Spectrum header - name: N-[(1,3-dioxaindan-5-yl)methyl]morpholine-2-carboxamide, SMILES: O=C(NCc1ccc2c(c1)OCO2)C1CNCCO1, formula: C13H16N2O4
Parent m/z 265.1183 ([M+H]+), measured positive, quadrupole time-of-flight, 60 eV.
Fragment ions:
+++, above 30% of base peak at m/z 77.0387, 135.0447, 105.0337.
++, 5-30% at m/z 79.0543.
CCS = 164.6
